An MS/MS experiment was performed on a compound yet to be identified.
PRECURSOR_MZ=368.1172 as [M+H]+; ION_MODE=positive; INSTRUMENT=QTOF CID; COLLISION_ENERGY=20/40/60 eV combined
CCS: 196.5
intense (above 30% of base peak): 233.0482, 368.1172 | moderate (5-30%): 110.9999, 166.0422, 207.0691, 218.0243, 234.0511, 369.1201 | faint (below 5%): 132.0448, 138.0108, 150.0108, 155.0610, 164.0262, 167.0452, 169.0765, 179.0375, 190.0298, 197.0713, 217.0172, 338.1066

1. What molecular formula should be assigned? C20H18ClN3O2
2. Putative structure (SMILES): CCc1c(C(=O)Nc2ccc3c(c2)COC3)cnn1-c1cccc(Cl)c1
